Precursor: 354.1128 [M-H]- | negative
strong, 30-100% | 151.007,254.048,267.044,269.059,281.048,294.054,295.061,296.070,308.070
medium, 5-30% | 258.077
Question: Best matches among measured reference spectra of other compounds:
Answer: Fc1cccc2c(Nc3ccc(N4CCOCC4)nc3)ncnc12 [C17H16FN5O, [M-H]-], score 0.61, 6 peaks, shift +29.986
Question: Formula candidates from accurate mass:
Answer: C18H18ClN5O (+0.2 ppm), C21H19F2NS (-1.6 ppm), C10H21F4N3O4S (+3.3 ppm), C16H23ClN3O2P (-4.4 ppm); 42 CHNOPSFCl formulas within 5 ppm
Question: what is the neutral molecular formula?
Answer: C18H18ClN5O
Question: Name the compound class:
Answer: Aniline and substituted anilines
Question: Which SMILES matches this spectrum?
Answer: c1cc(-c2ccnc(Nc3cccc(Cl)c3)n2)cc(NCCCO)n1
Question: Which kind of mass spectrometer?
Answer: Orbitrap ID-X
Question: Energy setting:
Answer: NCE 60%
